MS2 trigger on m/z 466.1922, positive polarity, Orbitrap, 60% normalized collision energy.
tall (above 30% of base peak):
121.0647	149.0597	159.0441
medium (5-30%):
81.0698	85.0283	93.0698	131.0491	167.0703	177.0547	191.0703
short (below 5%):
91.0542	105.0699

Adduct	[M+NH4]+
Neutral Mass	448.1581
Formula	C19H28O12
Class	Prenol lipids / Terpene glycosides
Np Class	Terpenoids / Monoterpenoids / Iridoids monoterpenoids
Groups	ester, alcohol, methoxy, glycoside
Name	8-O-Acetyl shanzhiside methyl ester
Smiles	COC(=O)C1=COC(OC2OC(CO)C(O)C(O)C2O)C2C1C(O)CC2(C)OC(C)=O
